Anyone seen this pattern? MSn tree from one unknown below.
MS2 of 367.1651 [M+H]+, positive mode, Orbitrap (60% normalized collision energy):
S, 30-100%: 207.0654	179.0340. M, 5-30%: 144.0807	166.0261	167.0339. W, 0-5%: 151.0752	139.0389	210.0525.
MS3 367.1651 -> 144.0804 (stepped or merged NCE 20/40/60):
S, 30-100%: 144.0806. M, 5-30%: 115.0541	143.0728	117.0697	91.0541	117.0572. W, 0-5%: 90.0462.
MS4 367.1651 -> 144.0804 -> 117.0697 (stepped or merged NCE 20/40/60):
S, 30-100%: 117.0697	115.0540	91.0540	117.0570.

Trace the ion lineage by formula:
C21H23N2O4+ -(C11H13NO4)-> C10H10N+ -(CHN)-> C9H9+
Provide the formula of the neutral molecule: C21H22N2O4. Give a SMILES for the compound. COc1cc2c(cc1C(=O)NCCc1c[nH]c3ccccc13)OCCCO2.
